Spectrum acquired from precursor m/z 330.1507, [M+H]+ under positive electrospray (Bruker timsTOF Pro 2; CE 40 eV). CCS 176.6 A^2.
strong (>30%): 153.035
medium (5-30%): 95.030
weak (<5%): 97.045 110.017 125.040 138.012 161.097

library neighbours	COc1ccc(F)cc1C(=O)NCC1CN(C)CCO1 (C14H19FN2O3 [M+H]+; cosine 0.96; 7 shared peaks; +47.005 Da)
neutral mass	329.1427
candidate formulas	C19H20FNO3 (+2.1 ppm), C9H21F2N7O2S (-3.4 ppm), C14H23N3O4S (+7.6 ppm); 44 CHNOPSFCl formulas within 10 ppm
formula	C19H20FNO3
fragments	153.035 C8H6FO2+; 110.017 C6H3FO+; 97.045 C6H6F+; 95.030 C6H4F+
groups	amide, methoxy, benzene ring, pyrrolidine, aryl fluoride
smiles	COc1ccc(F)cc1C(=O)N1CCC(c2ccccc2OC)C1
